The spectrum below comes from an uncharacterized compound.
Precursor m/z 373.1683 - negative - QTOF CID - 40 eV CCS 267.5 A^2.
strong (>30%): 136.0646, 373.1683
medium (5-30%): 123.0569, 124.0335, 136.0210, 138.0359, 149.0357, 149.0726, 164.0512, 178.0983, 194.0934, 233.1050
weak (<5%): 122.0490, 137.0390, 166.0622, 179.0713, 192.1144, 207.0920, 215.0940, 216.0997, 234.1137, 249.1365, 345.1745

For [M-H]- the neutral molecule weighs 373.1683 + 1.0073 = 374.1756.
Formula: C19H23FN4O3, +0.4 ppm, RDBE 10 (one of 81 candidates at 10 ppm).
Key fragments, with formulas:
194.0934 C9H12N3O2-, loss of C10H10FNO
178.0983 C9H12N3O-, loss of C10H10FNO2
164.0512 C9H7FNO-, loss of C10H15N3O2
149.0357 C7H5N2O2-, loss of C12H17FN2O
138.0359 C7H5FNO-, loss of C12H17N3O2
136.0210 C7H3FNO-, loss of C12H19N3O2
123.0569 C6H7N2O-, loss of C13H15FN2O2
Substructure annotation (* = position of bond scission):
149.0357 *C(=O)c1nc(C)c(C)[nH]c1=O
123.0569 *c1nc(C)c(C)[nH]c1=O
Answer: 3-{4-[(3-fluoro-4-methoxyphenyl)methyl]piperazine-1-carbonyl}-5,6-dimethyl-1,2-dihydropyrazin-2-one; C19H23FN4O3; COc1ccc(CN2CCN(C(=O)c3nc(C)c(C)[nH]c3=O)CC2)cc1F
